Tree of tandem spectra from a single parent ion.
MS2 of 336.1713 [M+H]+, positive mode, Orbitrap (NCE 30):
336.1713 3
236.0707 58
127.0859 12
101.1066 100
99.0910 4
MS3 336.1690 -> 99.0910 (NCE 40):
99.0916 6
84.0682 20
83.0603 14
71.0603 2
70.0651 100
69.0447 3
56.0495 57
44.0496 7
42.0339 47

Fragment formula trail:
C20H22N3O2+ -(C15H11NO2)-> C5H11N2+
Which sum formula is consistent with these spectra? C20H21N3O2
Proposed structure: CN1CCN(C(=O)c2cc3cc(Oc4ccccc4)ccc3[nH]2)CC1
